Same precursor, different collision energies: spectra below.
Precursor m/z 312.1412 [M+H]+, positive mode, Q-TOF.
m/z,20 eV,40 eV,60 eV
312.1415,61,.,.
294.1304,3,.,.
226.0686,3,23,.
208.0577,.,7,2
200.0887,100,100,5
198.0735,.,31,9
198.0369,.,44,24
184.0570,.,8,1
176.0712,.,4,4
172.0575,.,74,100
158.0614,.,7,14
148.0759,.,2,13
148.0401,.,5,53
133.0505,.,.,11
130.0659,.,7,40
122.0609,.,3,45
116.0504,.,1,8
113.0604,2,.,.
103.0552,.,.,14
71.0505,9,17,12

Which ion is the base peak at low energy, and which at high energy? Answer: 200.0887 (C10H12F2NO+) and 172.0575 (C8H8F2NO+), respectively.
1. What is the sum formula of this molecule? C16H19F2NO3
2. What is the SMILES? O=C(CC1CCCO1)N1CCCc2cc(OC(F)F)ccc21
3. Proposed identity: 1-[6-(difluoromethoxy)-1,2,3,4-tetrahydroquinolin-1-yl]-2-(oxolan-2-yl)ethan-1-one
